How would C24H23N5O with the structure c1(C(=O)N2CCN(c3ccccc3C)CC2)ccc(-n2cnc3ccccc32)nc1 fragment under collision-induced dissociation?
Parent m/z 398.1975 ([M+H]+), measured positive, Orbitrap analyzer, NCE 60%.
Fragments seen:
{265.108, 14 | 251.093, 15 | 224.082, 69 | 222.066, 60 | 209.095, 25 | 196.087, 55 | 195.079, 100 | 194.071, 67 | 167.060, 19 | 155.060, 10 | 119.060, 11}
